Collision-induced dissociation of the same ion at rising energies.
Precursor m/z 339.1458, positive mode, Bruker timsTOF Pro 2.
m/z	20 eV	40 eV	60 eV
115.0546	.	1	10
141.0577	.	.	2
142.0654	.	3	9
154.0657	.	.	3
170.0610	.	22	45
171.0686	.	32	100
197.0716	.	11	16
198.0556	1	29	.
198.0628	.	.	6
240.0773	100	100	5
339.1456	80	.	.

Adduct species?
[M+H]+
Formula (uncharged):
C18H18N4O3
Inferred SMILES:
CC(=O)NC(C)(C)c1noc(-c2cccc(Oc3ccncc3)c2)n1
